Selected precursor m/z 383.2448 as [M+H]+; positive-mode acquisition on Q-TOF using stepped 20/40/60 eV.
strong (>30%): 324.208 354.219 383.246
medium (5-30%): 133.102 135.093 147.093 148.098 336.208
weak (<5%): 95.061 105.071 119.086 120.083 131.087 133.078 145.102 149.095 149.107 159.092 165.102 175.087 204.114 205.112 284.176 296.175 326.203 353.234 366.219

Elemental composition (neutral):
C22H30N4O2
Annotation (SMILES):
Cc1cccc(C)c1CCNC(=O)Cn1cnc2c1CCNC21CCOCC1
